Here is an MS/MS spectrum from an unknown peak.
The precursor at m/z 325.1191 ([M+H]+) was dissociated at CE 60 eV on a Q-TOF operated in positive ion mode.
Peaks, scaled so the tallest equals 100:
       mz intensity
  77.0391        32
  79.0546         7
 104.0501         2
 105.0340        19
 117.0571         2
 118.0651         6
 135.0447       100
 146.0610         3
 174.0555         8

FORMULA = C18H16N2O4
SMILES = O=C1CCc2cc(C(=O)NCc3ccc4c(c3)OCO4)ccc2N1
